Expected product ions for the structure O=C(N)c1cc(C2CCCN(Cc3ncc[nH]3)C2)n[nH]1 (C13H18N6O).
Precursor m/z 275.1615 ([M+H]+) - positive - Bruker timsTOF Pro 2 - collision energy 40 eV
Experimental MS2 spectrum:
> 30 %: 190.0983 [C10H12N3O+]
5–30 %: 178.0984 [C9H12N3O+] 147.0563 [C8H7N2O+]
≤ 5 %: 135.0929 [C8H11N2+] 207.1246 [C10H15N4O+] 134.0973 91.0550
CCS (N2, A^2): 166.1
